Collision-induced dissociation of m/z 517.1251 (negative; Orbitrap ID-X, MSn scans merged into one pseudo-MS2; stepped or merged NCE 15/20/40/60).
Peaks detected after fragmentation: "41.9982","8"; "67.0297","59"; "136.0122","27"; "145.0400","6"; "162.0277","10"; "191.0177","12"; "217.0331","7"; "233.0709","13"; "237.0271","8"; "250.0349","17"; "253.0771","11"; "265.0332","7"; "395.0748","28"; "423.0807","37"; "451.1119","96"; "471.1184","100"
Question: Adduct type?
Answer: [M+HCOO]-
Question: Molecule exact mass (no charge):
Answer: 472.1271
Question: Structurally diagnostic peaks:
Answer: 41.9982 = cyanate
Question: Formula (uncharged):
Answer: C22H16F4N6O2
Question: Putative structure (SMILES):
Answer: O=C(c1cc(Cc2n[nH]c(=O)c3ccccc23)ccc1F)N1CCn2nc(C(F)(F)F)nc2C1
Question: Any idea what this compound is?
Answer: Fluzoparib
